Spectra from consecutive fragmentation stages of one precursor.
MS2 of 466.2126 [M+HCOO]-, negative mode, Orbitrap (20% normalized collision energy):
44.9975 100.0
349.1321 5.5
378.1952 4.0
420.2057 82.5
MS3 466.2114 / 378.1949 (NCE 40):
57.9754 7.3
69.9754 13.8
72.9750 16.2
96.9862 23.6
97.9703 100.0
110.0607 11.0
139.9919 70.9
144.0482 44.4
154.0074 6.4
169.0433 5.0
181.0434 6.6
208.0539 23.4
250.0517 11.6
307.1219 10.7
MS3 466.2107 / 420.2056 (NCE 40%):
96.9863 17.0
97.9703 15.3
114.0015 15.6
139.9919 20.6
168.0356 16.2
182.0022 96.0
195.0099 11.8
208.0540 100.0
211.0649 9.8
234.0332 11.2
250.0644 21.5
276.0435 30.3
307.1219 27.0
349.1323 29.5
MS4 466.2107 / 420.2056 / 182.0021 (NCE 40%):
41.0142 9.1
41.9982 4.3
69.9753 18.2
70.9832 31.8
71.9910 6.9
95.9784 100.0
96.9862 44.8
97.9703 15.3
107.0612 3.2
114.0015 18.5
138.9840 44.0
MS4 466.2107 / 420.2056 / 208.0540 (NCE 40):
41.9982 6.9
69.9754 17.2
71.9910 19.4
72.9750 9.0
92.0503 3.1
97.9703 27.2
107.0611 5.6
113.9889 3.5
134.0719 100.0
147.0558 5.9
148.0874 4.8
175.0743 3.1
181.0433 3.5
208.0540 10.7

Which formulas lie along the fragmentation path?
C21H32N5O5S-, minus CH2O2 gives C20H30N5O3S-, minus C14H26N2O gives C6H4N3O2S-
C21H32N5O5S-, minus CH2O2 gives C20H30N5O3S-, minus C11H20N2O2 gives C9H10N3OS-
{"formula": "C20H31N5O3S", "class": "Organic nitrogen compounds > Organonitrogen compounds > N-arylamides", "smiles": "CCCCNC(=O)C1CCN(c2nc(NC(C)=O)c(C(=O)N3CCCC3)s2)CC1", "name": "N-BUTYL-1-[4-ACETAMIDO-5-(PYRROLIDINE-1-CARBONYL)-1,3-THIAZOL-2-YL]PIPERIDINE-4-CARBOXAMIDE"}
